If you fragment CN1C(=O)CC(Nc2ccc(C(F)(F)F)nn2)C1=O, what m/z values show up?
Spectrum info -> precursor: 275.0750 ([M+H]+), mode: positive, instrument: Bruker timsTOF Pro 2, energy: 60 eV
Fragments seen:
68.9952 / 470 (CF3+) | 75.0046 / 158 | 79.0298 / 178 | 84.0450 / 866 (C4H6NO+) | 89.0203 / 568 |
112.0401 / 855 (C5H6NO2+) | 116.0313 / 999 | 144.0379 / 397 | 164.0440 / 777 (C5H5F3N3+) | 168.0374 / 134 |
174.0283 / 220 (C6H3F3N3+) | 188.0437 / 319 (C7H5F3N3+)
